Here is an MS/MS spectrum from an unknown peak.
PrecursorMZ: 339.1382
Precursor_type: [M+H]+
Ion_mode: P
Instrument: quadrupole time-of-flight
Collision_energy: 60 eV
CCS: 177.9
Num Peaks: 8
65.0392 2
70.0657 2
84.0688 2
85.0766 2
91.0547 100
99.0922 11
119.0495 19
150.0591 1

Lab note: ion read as [M+H]+, so M = 339.1382 - 1.0073 = 338.1309 Da.
68 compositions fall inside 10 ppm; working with C16H22N2O4S (+2.6 ppm; RDBE 7).
Fragment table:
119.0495 C8H7O+, loss of C8H16N2O3S
99.0922 C5H11N2+, loss of C11H12O4S
91.0547 C7H7+, loss of C9H16N2O4S; benzyl/tropylium
Interpreted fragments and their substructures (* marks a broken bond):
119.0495 *C1COc2ccccc21
99.0922 *CN1CCN(*)CC1
Verdict: CS(=O)(=O)CCN1CCN(C(=O)C2COc3ccccc32)CC1 (formula C16H22N2O4S).
